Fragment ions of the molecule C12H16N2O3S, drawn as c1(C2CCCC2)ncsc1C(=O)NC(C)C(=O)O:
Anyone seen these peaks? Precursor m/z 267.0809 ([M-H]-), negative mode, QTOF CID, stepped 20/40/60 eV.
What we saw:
> 30 %:
125.043 267.081 [C12H15N2O3S-] 152.054 [C8H10NS-]
5–30 %:
114.019 [C4H4NO3-] 96.004 [C5H4S-]
≤ 5 %:
223.091 [C11H15N2OS-]
CCS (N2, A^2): 233.7
